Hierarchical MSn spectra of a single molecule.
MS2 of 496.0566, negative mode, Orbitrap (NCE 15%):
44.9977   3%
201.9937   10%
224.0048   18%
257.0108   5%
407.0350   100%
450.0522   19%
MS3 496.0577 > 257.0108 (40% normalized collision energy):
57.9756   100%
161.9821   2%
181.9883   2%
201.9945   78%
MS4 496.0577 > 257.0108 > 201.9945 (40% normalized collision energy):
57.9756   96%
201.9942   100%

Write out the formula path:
C19H14ClF3N7O2S- -(C10H10ClN3O2)-> C9H4F3N4S- -(CHN3)-> C8H3F3NS-
The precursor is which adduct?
[M+HCOO]-
Molecular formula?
C18H13ClF3N7S
Best-matching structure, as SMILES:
n1nc(-c2ccccc2Cl)n(C)c1SCc1nnnn1-c1ccc(C(F)(F)F)cc1
